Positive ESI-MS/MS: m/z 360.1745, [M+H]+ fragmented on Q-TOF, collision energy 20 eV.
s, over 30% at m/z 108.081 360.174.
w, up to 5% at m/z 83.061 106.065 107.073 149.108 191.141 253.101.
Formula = C19H25N3O2S
Smiles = Cc1cncc(CN2CCN(S(=O)(=O)c3cc(C)ccc3C)CC2)c1
Name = 1-(2,5-dimethylbenzenesulfonyl)-4-[(5-methylpyridin-3-yl)methyl]piperazine
